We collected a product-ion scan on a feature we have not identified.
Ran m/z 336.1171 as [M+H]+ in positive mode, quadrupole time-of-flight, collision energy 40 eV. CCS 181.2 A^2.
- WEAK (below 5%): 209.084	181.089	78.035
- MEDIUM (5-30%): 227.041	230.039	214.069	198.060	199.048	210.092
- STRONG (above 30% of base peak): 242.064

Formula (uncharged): C19H17N3OS
Structure, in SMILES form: Cc1ccc(Sc2ncccc2C(=O)Nc2ccccn2)cc1C
